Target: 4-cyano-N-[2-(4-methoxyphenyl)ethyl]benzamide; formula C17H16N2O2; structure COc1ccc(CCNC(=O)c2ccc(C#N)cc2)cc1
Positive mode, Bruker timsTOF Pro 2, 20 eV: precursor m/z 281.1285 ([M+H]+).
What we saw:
135.0810 100
130.0298 11
105.0694 5
281.1306 3
